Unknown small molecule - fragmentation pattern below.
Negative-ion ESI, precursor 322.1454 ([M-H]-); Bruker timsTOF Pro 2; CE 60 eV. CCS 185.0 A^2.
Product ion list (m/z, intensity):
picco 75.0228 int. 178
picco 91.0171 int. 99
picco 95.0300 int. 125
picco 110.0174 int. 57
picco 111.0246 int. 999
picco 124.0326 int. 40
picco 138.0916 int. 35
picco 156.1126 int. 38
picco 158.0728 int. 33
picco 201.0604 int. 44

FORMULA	C17H22FNO4
NAME	3-[1-(2-ethoxy-3-fluorobenzoyl)piperidin-3-yl]propanoic acid
SMILES	CCOc1c(F)cccc1C(=O)N1CCCC(CCC(=O)O)C1
